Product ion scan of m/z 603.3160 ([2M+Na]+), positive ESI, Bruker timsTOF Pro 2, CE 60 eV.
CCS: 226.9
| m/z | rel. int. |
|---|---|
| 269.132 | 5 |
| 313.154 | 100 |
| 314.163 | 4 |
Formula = C16H22N2O3
